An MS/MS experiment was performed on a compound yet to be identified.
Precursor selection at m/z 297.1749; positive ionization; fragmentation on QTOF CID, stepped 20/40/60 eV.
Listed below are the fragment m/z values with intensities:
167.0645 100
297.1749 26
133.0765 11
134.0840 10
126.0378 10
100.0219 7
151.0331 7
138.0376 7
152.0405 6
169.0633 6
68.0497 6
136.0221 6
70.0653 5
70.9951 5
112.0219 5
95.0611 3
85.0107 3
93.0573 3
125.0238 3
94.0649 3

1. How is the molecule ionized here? [M+H]+
2. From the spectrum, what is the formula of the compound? C14H24N4OS
3. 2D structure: CC(C)CN(CC(N)=O)Cc1csc(N(C)C2CC2)n1
